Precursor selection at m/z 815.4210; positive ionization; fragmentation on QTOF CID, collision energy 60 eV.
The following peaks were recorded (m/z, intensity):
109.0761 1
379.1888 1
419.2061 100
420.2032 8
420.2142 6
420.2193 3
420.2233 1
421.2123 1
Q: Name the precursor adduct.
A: [2M+Na]+
Q: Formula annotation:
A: C22H28N4O3
Q: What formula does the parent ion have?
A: C44H56N8NaO6+
Q: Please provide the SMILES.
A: Cc1noc(C)c1C(C)C(=O)NCC1CN(C(=O)c2ccccc2)C2CCN1C2
Q: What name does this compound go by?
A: N-({4-benzoyl-1,4-diazabicyclo[3.2.1]octan-2-yl}methyl)-2-(3,5-dimethyl-1,2-oxazol-4-yl)propanamide
